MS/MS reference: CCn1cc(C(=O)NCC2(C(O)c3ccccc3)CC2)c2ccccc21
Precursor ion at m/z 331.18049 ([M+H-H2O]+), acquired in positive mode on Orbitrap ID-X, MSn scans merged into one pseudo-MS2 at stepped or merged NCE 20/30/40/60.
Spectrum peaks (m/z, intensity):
Large at m/z 116.04946 [C8H6N+]	144.04434 [C9H6NO+]	172.07576 [C11H10NO+].
Medium at m/z 63.02287 [C5H3+]	89.03855 [C7H5+]	144.08069 [C10H10N+]	331.18057 [C22H23N2O+].
Small at m/z 128.06197 [C10H8+]	129.05735 [C9H7N+]	143.07294 [C10H9N+]	143.08549 [C11H11+]	157.05212 [C10H7NO+].
